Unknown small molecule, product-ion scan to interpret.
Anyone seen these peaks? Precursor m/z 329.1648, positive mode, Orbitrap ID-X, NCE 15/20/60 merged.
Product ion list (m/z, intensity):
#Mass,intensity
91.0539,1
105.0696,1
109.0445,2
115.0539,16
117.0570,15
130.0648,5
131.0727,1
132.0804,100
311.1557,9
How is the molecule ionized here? [M+H]+. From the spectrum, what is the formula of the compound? C19H21FN2O2. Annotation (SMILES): CC(Cc1ccccc1F)NC(=O)NC1Cc2ccccc2C1O.
